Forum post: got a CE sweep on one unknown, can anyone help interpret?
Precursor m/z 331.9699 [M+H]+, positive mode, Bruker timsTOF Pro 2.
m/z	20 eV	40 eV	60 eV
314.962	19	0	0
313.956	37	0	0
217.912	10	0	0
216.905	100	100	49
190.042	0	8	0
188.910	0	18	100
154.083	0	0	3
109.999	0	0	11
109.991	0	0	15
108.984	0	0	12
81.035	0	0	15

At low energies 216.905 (C7H3BrClO+) dominates the spectrum; 188.910 (C6H3BrCl+) does so at high energies.
Product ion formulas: 314.962 C12H11BrClNO2+; 313.956 C12H10BrClNO2+; 216.905 C7H3BrClO+; 188.910 C6H3BrCl+; 109.991 C6H3Cl+; 108.984 C6H2Cl+; 81.035 C5H5O+
Chemical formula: C12H11BrClNO3
Can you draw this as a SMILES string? O=C(NC1CC(C(=O)O)C1)c1ccc(Br)cc1Cl
What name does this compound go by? (1s,3s)-3-(4-bromo-2-chlorobenzamido)cyclobutane-1-carboxylic acid
